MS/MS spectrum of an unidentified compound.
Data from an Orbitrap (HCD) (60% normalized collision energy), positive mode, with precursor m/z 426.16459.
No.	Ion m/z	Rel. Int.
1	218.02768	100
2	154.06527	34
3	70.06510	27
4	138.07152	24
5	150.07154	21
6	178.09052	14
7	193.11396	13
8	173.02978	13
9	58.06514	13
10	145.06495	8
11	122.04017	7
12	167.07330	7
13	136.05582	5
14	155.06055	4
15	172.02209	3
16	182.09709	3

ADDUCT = [M+H]+
FORMULA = C23H24FN3O2S
NAME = Fananserin
SMILES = O=S1(=O)c2cccc3cccc(c23)N1CCCN1CCN(c2ccc(F)cc2)CC1
